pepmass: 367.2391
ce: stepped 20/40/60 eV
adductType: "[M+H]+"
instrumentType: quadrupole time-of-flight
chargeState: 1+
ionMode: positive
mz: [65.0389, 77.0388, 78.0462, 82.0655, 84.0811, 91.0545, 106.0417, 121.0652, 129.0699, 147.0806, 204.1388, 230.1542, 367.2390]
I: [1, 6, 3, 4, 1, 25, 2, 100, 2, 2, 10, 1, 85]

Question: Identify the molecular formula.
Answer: C23H30N2O2
Question: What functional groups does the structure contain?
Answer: amide; methoxy; tertiary amine; benzene ring; piperidine
Question: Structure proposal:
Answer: COc1cccc(CN2CCC(NC(=O)CCCc3ccccc3)CC2)c1
